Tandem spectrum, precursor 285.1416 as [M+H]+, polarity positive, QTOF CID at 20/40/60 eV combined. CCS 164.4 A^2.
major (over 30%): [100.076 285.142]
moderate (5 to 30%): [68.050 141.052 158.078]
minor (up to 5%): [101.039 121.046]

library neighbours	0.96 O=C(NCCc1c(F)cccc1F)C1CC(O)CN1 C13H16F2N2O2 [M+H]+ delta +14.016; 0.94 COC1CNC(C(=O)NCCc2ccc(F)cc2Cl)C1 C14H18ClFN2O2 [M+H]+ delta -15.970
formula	C14H18F2N2O2
fragments	158.078 C8H10F2N+, 141.052 C8H7F2+, 101.039 C8H5+, 100.076 C5H10NO+, 68.050 C4H6N+
smiles	COC1CNC(C(=O)NCCc2c(F)cccc2F)C1
name	(2S,4S)-N-[2-(2,6-difluorophenyl)ethyl]-4-methoxypyrrolidine-2-carboxamide
